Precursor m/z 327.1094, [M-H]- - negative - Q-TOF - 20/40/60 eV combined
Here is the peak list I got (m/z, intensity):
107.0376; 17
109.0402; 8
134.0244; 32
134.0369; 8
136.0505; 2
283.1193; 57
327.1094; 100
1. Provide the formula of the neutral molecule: C16H16N4O4
2. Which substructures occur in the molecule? carboxylic acid, amide, phenol, aniline nitrogen, benzene ring, pyrrolidine
3. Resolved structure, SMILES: O=C(Nc1ccc(O)c(C(=O)O)c1)c1ccc(N2CCCC2)nn1
4. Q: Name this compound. 2-hydroxy-5-[6-(pyrrolidin-1-yl)pyridazine-3-amido]benzoic acid
